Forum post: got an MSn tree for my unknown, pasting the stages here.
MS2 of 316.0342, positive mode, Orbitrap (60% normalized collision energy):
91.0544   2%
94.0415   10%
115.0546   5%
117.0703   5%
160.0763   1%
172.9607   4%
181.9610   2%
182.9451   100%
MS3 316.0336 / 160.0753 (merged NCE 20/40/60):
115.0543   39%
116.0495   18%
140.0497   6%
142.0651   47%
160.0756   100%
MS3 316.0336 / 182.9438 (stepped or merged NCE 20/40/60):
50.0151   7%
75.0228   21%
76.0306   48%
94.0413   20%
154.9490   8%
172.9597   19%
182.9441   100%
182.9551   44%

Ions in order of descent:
C16H15BrNO+, minus C6H5Br gives C10H10NO+
C16H15BrNO+, minus C9H11N gives C7H4BrO+
What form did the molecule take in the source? [M+H]+. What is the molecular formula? C16H14BrNO. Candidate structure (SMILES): O=C(c1ccccc1Br)N1CCc2ccccc2C1. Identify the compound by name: 2-(2-Bromobenzoyl)-1,2,3,4-tetrahydroisoquinoline.
